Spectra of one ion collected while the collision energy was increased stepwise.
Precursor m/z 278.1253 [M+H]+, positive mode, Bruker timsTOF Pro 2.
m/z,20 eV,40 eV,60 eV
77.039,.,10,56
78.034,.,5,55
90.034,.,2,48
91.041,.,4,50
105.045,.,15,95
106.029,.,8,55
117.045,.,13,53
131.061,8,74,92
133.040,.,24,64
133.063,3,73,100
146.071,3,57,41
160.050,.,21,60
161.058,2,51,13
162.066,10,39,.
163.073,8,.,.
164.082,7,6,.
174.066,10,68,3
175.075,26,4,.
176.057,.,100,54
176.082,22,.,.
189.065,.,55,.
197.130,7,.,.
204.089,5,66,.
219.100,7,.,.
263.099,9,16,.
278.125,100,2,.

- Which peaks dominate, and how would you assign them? 204.089 C9H10N5O+, 176.057 C7H6N5O+, 161.058 C10H9O2+, 160.050 C8H6N3O+, 91.041 C6H5N+, 90.034 C6H4N+, 77.039 C6H5+
- Identify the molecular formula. C12H15N5O3
- SMILES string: CCOCC(=O)Nc1ccc(OC)c(-n2cnnn2)c1
